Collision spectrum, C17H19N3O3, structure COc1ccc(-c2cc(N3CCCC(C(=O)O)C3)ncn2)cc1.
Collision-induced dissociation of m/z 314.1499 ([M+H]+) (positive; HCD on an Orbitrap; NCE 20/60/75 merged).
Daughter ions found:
128.070 5
144.068 3
171.092 3
198.103 8
214.098 3
226.134 29
271.132 24
299.127 17
314.150 100
